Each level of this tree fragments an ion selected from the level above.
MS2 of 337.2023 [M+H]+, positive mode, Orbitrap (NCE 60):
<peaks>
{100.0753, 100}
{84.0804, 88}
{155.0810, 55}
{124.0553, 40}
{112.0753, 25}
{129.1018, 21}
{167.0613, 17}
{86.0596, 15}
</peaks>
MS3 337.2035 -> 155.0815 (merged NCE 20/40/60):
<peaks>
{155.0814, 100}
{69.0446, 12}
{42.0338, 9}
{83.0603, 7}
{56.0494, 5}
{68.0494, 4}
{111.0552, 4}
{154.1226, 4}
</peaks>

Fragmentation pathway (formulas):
C17H26FN4O2+ -(C10H15FN2)-> C7H11N2O2+
Composition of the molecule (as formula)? C17H25FN4O2. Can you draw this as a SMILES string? CC(NC(=O)N1CC(C)C(N2CCOCC2)C1)c1cncc(F)c1.
